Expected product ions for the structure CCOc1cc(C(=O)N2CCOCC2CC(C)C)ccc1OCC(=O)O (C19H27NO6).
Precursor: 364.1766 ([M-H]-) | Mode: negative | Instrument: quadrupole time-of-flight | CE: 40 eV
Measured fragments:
277.1320 100
278.1394 56
306.1728 14
Ion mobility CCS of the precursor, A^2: 191.5
